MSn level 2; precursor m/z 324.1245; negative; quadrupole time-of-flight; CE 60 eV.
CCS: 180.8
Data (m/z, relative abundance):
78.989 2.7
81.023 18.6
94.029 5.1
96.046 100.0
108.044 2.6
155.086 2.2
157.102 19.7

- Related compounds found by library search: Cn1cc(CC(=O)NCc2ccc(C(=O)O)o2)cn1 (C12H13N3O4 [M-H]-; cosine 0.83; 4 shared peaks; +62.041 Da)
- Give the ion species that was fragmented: [M-H]-
- Provide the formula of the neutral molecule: C19H19NO4
- Any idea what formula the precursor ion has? C19H18NO4-
- Can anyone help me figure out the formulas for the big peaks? 157.102 C12H13-, 96.046 C5H6NO-, 81.023 C4H3NO-
- Any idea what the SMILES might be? O=C(O)c1ccc(CNC(=O)C2CC23CCCc2ccccc23)o1
